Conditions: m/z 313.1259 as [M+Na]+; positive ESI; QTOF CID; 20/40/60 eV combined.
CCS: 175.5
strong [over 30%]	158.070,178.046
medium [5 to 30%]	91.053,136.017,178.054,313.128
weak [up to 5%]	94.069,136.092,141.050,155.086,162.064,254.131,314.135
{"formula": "C14H18N4O3", "smiles": "n1nc(C2CC2)ccc1NC(=O)NCCOC(=O)C1CC1"}
